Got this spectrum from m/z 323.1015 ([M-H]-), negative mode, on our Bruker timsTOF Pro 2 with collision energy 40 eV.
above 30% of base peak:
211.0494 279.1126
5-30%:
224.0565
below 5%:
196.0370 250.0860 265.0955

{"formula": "C16H15F3N2O2", "smiles": "c1cc(N2CCC(C)(C(=O)O)C2)c2ccc(C(F)(F)F)cc2n1", "name": "3-methyl-1-[7-(trifluoromethyl)quinolin-4-yl]pyrrolidine-3-carboxylic acid"}
